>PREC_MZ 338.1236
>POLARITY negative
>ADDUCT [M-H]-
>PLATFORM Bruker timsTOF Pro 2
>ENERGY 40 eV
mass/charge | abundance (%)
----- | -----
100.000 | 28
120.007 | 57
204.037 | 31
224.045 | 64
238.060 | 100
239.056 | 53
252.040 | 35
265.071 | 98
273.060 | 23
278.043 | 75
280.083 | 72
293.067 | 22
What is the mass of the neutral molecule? 339.1307
Empirical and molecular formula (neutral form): C15H16F3N5O
Peak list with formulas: 278.043 C12H5F3N4O-, 265.071 C12H8F3N4-, 238.060 C11H7F3N3-
Degree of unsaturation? 9
Which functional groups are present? amide, pyridine, pyrimidine, trifluoromethyl
Putative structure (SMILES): CC(Nc1cc(C(F)(F)F)nc(-c2ccncc2)n1)C(=O)N(C)C
